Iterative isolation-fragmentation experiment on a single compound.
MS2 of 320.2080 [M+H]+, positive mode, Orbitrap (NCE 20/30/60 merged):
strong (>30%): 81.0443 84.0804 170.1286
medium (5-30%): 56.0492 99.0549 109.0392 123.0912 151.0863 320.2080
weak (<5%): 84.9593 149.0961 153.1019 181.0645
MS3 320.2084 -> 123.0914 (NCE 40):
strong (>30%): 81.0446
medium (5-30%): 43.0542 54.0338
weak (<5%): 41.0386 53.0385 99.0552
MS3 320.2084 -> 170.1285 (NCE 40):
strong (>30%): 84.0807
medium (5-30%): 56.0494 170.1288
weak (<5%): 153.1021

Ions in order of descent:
C16H26N5O2+ -(C9H15N3O2)-> C7H11N2+
C16H26N5O2+ -(C8H10N2O)-> C8H16N3O+
formula: C16H25N5O2
smiles: CC(C)n1ccc(CC(=O)N2CCCC(N3CCNC3=O)C2)n1
